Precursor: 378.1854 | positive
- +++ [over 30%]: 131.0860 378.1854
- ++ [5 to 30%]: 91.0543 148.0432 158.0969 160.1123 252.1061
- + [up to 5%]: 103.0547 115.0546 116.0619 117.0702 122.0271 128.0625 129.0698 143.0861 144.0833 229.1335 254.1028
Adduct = [M+H]+
Formula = C19H27N3O3S
Precursor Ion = C19H28N3O3S+
Smiles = CCS(=O)(=O)N1CCC(c2ccccc2)(c2nc(C(C)(C)C)no2)CC1
Name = 4-(3-tert-butyl-1,2,4-oxadiazol-5-yl)-1-(ethanesulfonyl)-4-phenylpiperidine
Instrument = Bruker timsTOF Pro 2
Collision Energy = stepped 20/40/60 eV
Ccs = 181.4
